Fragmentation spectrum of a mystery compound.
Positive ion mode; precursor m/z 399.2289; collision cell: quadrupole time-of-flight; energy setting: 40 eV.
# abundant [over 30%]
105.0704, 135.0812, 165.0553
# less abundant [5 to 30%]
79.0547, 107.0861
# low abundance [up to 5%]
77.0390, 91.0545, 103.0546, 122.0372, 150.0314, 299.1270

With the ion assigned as [M+H]+, the free molecule has mass 399.2289 - 1.0073 = 398.2216.
Of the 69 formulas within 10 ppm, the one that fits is C23H30N2O4 (+2.7 ppm, RDBE 10).
Which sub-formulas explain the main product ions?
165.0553 C9H9O3+, loss of C14H22N2O
135.0812 C9H11O+, loss of C14H20N2O3
107.0861 C8H11+, loss of C15H20N2O4
105.0704 C8H9+, loss of C15H22N2O4
79.0547 C6H7+, loss of C17H24N2O4
Fragment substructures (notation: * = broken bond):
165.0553 *C(=O)c1ccc(OC)cc1OC
135.0812 *Cc1cc(C)ccc1OC
107.0861 *Cc1cc(C)ccc1*
105.0704 *Cc1cc(C)ccc1*
Best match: COc1ccc(C(=O)N2CCCN(Cc3cc(C)ccc3OC)CC2)c(OC)c1 [C23H30N2O4]
